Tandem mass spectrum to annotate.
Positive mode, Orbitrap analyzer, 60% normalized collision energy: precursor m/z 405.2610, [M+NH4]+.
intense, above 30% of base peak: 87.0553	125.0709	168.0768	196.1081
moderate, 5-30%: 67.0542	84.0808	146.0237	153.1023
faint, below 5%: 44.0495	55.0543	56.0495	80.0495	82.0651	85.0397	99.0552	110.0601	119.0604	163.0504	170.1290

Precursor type [M+NH4]+; M(neutral) = 405.2610 - 18.0338 = 387.2272 Da.
Against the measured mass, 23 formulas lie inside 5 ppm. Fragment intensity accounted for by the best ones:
C20H29N5O3 +0.3 ppm, 100%
C15H30ClN9O +2.6 ppm, 99%
C17H30FN5O4 -2.6 ppm, 96%
C14H30N9O2P +3.0 ppm, 96%
Tie-break: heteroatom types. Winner C20H29N5O3 (+0.3 ppm, RDBE 9); runner-up C15H30ClN9O needs more element kinds.
Annotated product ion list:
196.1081 C9H14N3O2+, loss of C11H19N3O
168.0768 C7H10N3O2+, loss of C13H23N3O
153.1023 C8H13N2O+, loss of C12H20N4O2
125.0709 C6H9N2O+, loss of C14H24N4O2
87.0553 C3H7N2O+, loss of C17H26N4O2
Proposed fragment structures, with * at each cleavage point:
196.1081 *C(=O)N1CCC(N2CCNC2=O)CC1
153.1023 *CCC(CC*)N1CCNC1=O
87.0553 *N1CCNC1=O
Compound: CC(C)(C)NC(=O)c1cccc(NC(=O)N2CCC(N3CCNC3=O)CC2)c1; Formula: C20H29N5O3
